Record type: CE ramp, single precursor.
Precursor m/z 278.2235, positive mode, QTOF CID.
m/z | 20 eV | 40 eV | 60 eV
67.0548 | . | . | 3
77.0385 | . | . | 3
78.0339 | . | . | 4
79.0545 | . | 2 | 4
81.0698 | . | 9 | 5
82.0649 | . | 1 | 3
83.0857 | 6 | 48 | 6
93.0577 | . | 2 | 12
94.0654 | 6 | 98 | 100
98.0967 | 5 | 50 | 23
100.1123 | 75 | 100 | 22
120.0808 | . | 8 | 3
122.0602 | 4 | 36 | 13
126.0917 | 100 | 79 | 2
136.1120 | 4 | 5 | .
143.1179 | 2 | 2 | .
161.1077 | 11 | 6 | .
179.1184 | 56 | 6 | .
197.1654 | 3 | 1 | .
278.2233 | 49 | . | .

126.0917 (C7H12NO+) rules the low-energy spectrum, and 94.0654 (C6H8N+) rules the high-energy one.
{"adduct": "[M+H]+", "fragments": "179.1184 C10H15N2O+, 161.1077 C10H13N2+, 126.0917 C7H12NO+, 122.0602 C7H8NO+, 100.1123 C6H14N+, 98.0967 C6H12N+, 94.0654 C6H8N+, 93.0577 C6H7N+", "formula": "C16H27N3O", "smiles": "CC(CCc1cccn1C)NC(=O)N1CCCCCC1", "name": "N-[4-(1-methyl-1H-pyrrol-2-yl)butan-2-yl]azepane-1-carboxamide"}
